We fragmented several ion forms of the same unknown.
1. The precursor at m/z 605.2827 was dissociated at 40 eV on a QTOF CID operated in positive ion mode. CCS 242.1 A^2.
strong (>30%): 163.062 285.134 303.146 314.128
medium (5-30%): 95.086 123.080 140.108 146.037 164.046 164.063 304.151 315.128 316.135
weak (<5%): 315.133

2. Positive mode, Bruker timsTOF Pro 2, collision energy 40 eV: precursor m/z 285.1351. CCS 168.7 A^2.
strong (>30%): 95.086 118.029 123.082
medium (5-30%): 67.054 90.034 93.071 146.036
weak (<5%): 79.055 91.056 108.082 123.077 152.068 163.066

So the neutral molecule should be 302.1377 from 605.2827 as [2M+H]+; 302.1384 from 285.1351 as [M+H-H2O]+.
formula	C15H18N4O3
fragments	from the [2M+H]+ precursor, 303.146 C15H19N4O3+; 285.134 C15H17N4O2+; 163.062 C7H7N4O+; 140.108 C8H14NO+; 123.080 C8H11O+
smiles	CC1(NC(=O)c2ccc3[nH]nnc3c2)CCCCC1C(=O)O
